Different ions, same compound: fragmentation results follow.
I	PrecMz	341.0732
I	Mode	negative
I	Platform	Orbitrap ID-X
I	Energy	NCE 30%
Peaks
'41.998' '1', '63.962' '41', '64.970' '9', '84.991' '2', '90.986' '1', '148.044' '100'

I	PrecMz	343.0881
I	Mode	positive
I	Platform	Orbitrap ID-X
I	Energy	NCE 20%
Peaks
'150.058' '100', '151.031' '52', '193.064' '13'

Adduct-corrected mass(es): 342.0805 from 341.0732 as [M-H]-, 342.0808 from 343.0881 as [M+H]+.
Anyone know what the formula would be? C15H19ClN2O3S. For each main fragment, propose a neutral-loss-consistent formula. from the [M+H]+ precursor, 193.064 C6H13N2O3S+, 151.031 C9H8Cl+, 150.058 C5H12NO2S+. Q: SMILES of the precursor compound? c12c(Cl)cccc1C(NC(=O)N1CCCS(=O)(=O)CC1)CC2.
